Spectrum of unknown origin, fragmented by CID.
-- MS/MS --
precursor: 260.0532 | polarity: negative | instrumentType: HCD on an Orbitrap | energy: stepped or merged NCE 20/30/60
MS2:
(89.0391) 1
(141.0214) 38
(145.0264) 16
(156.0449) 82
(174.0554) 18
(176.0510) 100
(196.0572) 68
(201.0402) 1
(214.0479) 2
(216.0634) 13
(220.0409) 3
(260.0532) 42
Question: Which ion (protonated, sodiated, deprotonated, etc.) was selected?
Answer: [M-H]-
Question: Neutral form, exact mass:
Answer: 261.0613
Question: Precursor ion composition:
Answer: C11H9F3NO3-
Question: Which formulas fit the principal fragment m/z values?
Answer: 196.0572 C10H8F2NO-; 176.0510 C10H7FNO-; 174.0554 C10H8NO2-; 156.0449 C10H6NO-; 145.0264 C7H4F3-
Question: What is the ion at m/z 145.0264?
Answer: C7H4F3-
Question: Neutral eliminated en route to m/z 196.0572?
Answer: CHFO2
Question: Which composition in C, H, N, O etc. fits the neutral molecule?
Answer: C11H10F3NO3
Question: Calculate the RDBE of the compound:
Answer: 6
Question: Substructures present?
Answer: carboxylic acid, amide, benzene ring, trifluoromethyl
Question: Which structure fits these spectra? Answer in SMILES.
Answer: CN(CC(=O)O)C(=O)c1cccc(C(F)(F)F)c1
